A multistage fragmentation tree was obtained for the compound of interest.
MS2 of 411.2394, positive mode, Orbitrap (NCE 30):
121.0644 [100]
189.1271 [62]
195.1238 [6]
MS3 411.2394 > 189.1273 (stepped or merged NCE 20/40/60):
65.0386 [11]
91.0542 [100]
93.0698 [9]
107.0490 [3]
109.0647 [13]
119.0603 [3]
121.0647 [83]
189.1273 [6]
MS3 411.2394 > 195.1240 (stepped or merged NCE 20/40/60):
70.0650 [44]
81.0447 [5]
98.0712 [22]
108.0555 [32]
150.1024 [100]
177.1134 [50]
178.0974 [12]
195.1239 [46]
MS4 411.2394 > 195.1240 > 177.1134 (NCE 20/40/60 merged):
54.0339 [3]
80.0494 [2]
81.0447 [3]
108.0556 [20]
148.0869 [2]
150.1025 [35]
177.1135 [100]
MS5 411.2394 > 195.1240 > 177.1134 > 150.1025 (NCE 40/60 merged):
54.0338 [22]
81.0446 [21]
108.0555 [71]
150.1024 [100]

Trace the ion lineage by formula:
C23H31N4O3+ -(C10H14N4O2)-> C13H17O+
C23H31N4O3+ -(C14H16O2)-> C9H15N4O+ -(H2O)-> C9H13N4+ -(CHN)-> C8H12N3+
adduct: [M+H]+
formula: C23H30N4O3
smiles: COc1ccccc1C1(C(=O)NC2CCCN(c3ccn(C)n3)C2=O)CCCCC1
